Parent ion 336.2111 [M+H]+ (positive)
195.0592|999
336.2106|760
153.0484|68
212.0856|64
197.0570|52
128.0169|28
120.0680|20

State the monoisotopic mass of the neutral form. 335.2031. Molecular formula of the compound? C18H29N3OS. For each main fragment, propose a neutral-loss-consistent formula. 212.0856 C9H14N3OS+, 195.0592 C9H11N2OS+, 153.0484 C7H9N2S+. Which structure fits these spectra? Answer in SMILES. C1CCCC(CC(C)NCc2csc(N(C(C)=O)C3CC3)n2)C1. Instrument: Bruker timsTOF Pro 2. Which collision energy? 20 eV. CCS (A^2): 185.0.
